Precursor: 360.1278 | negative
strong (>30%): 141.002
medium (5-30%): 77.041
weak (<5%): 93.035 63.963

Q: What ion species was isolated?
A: [M-H]-
Q: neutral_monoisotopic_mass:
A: 361.1348
Q: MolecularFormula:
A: C19H23NO4S
Q: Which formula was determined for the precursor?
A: C19H22NO4S-
Q: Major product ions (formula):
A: 141.002 C6H5O2S-, 93.035 C6H5O-, 77.041 C6H5-
Q: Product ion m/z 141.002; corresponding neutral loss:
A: C13H17NO2
Q: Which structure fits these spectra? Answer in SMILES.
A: O=C(NC1CCCCCC1)c1ccc(CS(=O)(=O)c2ccccc2)o1
Q: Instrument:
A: Bruker timsTOF Pro 2
Q: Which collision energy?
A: 40 eV
Q: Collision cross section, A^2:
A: 192.2
